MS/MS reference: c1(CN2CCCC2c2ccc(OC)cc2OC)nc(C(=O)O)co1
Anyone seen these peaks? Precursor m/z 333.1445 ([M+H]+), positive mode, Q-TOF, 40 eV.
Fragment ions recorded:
82.0654	309	C5H8N+
91.0544	40	C7H7+
96.0081	72	C4H2NO2+
105.0701	45	C8H9+
121.0655	326	C8H9O+
126.0192	66	C5H4NO3+
135.0814	47	C9H11O+
137.0605	147	C8H9O2+
144.0579	39	C10H8O+
149.0609	67	C9H9O2+
151.0762	999	C9H11O2+
159.0811	94	C11H11O+
160.0891	210	C11H12O+
161.0606	93	C10H9O2+
163.0757	42	C10H11O2+
165.0916	97	C10H13O2+
176.0840	219	C11H12O2+
191.1077	608	C12H15O2+
195.0772	143	C9H11N2O3+
220.1338	73	C13H18NO2+
